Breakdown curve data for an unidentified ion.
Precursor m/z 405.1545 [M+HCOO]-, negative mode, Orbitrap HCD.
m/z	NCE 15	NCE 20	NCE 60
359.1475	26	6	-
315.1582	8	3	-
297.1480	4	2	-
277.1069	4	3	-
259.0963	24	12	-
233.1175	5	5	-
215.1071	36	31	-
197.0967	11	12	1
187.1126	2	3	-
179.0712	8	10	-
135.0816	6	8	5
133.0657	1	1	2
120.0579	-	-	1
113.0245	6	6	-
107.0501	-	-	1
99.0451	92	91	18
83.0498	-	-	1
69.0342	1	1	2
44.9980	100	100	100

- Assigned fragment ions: 359.1475 C20H23O6-; 259.0963 C15H15O4-; 215.1071 C14H15O2-; 197.0967 C14H13O-; 99.0451 C5H7O2-; 44.9980 CHO2-
- Anyone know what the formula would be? C20H24O6
- Superclass/class: Prenol lipids / Terpene lactones
- Write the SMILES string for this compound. C=C1C(=O)OC2CC(C)=CC(=O)C=C(C)C(OC(=O)C(C)=CC)C(O)C12
